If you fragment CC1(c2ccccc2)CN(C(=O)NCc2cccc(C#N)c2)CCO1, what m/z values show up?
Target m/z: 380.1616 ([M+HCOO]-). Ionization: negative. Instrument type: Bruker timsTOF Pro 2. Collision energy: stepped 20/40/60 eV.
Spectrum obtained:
102.035:3 "C7H4N-"; 119.050:21 "C8H7O-"; 133.066:9 "C9H9O-"; 146.098:22 "C10H12N-"; 157.041:25 "C9H5N2O-"; 176.108:24 "C11H14NO-"; 334.156:100 "C20H20N3O2-"
CCS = 192.5
